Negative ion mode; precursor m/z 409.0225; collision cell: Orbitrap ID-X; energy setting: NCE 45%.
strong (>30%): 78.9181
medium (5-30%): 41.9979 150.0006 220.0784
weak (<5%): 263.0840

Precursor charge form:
[M-H]-
MolecularFormula:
C17H19BrN2O3S
Which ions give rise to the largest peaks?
41.9979 CNO-
Report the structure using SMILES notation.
CCCC1CCc2c(sc(NC(=O)c3ccc(Br)o3)c2C(N)=O)C1
Identify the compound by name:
5-bromo-N-(3-carbamoyl-6-propyl-4,5,6,7-tetrahydro-1-benzothiophen-2-yl)furan-2-carboxamide
